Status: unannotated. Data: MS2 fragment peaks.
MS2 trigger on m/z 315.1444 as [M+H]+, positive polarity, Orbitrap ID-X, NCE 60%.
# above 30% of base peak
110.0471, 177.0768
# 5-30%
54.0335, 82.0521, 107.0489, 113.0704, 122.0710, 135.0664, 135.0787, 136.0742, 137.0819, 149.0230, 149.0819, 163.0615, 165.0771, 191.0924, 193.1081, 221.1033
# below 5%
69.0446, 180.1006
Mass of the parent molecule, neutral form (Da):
314.1379
From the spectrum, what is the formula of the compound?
C16H18N4O3
Index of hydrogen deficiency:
10
SMILES:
O=C(COc1ccccc1)Nc1cnc(N2CCOCC2)nc1
Best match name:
N-[2-(MORPHOLIN-4-YL)PYRIMIDIN-5-YL]-2-PHENOXYACETAMIDE
